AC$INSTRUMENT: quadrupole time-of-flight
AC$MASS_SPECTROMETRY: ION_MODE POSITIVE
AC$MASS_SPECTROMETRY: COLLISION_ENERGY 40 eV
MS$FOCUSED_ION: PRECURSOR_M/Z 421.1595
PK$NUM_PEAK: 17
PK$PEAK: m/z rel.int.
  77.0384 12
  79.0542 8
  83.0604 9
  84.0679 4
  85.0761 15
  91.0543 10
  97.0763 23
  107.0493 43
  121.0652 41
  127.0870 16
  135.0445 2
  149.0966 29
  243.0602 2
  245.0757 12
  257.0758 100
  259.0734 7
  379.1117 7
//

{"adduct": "[M+H]+", "formula": "C21H25FN2O4S", "smiles": "CC(C)c1ccccc1OCC(=O)N1CCN(S(=O)(=O)c2ccc(F)cc2)CC1"}
